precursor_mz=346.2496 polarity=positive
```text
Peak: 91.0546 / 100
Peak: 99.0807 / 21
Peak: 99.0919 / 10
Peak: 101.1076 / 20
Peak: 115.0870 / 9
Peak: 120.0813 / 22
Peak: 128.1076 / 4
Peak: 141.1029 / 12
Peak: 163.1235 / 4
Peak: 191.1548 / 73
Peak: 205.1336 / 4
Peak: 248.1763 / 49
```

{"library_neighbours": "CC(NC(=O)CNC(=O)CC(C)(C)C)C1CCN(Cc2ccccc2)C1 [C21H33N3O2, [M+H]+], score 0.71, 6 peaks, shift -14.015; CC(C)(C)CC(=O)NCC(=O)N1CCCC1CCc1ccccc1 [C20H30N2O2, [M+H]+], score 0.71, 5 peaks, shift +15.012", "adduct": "[M+H]+", "candidate_formulas": "C13H31N9S (0.0 ppm), C20H31N3O2 (+2.0 ppm), C10H29F2N9O2 (+3.2 ppm); 15 CHNOPSFCl formulas within 10 ppm", "formula": "C20H31N3O2", "fragments": "248.1763 C14H22N3O+, 191.1548 C12H19N2+, 141.1029 C7H13N2O+, 120.0813 C8H10N+, 101.1076 C5H13N2+, 99.0919 C5H11N2+, 99.0807 C6H11O+, 91.0546 C7H7+", "diagnostic_ions": "91.0546 = benzyl/tropylium", "smiles": "CC(C)(C)CC(=O)NCC(=O)N1CCCN(Cc2ccccc2)CC1", "instrument": "Bruker timsTOF Pro 2", "collision_energy": "40 eV", "ccs": "182.1"}
